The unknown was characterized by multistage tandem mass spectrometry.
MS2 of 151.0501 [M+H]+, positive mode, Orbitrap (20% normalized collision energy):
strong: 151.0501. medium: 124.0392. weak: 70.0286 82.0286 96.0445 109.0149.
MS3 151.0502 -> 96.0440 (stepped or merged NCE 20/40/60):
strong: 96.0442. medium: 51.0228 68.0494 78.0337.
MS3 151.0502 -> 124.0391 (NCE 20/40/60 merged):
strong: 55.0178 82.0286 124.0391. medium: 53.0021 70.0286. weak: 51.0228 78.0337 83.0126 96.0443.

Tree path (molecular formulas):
C7H7N2O2+ -(C2HNO)-> C5H6NO+
C7H7N2O2+ -(CHN)-> C6H6NO2+
Question: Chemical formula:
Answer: C7H6N2O2
Question: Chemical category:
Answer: Organoheterocyclic compounds / Pyridines and derivatives
Question: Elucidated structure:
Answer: COc1cc[nH]c(=O)c1C#N
Question: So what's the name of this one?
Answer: 3-Pyridinecarbonitrile, 1,2-dihydro-4-methoxy-2-oxo-
Question: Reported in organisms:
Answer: Ricinus communis
